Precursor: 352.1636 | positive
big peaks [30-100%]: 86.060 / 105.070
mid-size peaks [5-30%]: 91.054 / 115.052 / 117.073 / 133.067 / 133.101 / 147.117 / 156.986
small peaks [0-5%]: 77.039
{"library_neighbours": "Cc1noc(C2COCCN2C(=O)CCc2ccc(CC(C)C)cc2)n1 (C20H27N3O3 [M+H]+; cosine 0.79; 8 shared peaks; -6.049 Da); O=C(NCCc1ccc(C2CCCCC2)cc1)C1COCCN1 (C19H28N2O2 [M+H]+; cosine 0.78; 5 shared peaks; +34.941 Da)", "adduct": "[M+Na]+", "candidate_formulas": "C18H23N3O3 (+1.3 ppm), C16H25F2N3S (+2.0 ppm), C13H23F4N3O2 (+5.3 ppm), C14H19N9O (+9.5 ppm); 35 CHNOPSFCl formulas within 10 ppm", "formula": "C18H23N3O3", "groups": "amide, benzene ring, morpholine", "smiles": "CC(C)c1ccc(CCC(=O)N2CCOCC2c2ncon2)cc1", "instrument": "Bruker timsTOF Pro 2", "collision_energy": "60 eV", "ccs": "175.0"}
